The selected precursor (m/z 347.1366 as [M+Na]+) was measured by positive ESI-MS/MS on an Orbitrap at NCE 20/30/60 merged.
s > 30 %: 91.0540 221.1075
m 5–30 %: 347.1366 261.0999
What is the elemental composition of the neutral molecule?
C19H20N2O3
Precursor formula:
C19H20N2NaO3+
MS2 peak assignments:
261.0999 C15H14N2NaO+; 221.1075 C15H13N2+; 91.0540 C7H7+
Rings/DBs:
11
Identified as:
Bindarit
Deduced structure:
CC(C)(OCc1nn(Cc2ccccc2)c2ccccc12)C(=O)O
